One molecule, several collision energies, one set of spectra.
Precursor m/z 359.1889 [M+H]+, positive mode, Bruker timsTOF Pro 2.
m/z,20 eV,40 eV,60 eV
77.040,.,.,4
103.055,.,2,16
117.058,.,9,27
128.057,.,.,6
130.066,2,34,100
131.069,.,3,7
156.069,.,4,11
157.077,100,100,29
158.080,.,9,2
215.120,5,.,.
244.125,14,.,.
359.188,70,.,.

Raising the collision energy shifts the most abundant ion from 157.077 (C7H10FN2O+) to 130.066 (C6H9FNO+).
1. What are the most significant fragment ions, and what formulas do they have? 244.125 C14H15FN3+; 157.077 C7H10FN2O+; 156.069 C7H9FN2O+; 130.066 C6H9FNO+; 103.055 C5H8FO+
2. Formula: C19H23FN4O2
3. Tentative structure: O=C(C1CC(F)CN1Cc1ccnn1-c1ccccc1)N1CCOCC1
